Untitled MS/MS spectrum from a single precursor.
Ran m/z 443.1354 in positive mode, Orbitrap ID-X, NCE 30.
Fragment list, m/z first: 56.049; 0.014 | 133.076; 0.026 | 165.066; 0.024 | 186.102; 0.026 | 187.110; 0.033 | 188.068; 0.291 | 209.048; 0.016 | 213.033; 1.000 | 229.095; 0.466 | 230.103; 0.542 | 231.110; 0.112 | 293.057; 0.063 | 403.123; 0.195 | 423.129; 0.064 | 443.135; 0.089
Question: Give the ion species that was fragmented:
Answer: [M+H]+
Question: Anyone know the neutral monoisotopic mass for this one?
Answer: 442.1286
Question: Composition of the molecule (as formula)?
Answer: C19H21F3N4O3S
Question: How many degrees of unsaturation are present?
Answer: 10
Question: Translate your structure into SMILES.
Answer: c1(S(=O)(=O)N2CCN(c3cccc(C(F)(F)F)c3)CC2)cc2n(c1)CCCNC2=O
Question: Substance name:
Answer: 8-({4-[3-(TRIFLUOROMETHYL)PHENYL]PIPERAZIN-1-YL}SULFONYL)-1H,2H,3H,4H,5H-PYRROLO[1,2-A][1,4]DIAZEPIN-1-ONE
